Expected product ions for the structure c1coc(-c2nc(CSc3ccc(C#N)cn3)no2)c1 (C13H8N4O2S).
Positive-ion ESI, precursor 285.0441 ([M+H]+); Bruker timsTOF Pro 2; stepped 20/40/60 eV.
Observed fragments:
mz <- c(76.019, 94.029, 95.013, 103.030, 112.040, 137.017, 150.043, 174.012)
intensity <- c(10, 100, 58, 48, 9, 50, 53, 15)
